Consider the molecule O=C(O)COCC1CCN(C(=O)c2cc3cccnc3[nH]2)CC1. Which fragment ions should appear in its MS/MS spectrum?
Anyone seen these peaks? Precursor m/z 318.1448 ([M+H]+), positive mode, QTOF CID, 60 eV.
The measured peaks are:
{"mz": [90.035, 117.046, 145.040],
 "RelativeIntensity": [29, 100, 59]}
